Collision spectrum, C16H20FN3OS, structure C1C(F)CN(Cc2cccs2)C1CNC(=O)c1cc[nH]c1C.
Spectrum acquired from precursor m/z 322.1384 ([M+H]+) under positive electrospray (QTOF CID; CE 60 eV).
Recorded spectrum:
(120.0448, 70)
(108.0451, 540)
(102.0723, 25)
(97.0113, 1000)
(80.0503, 38)
CCS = 172.0
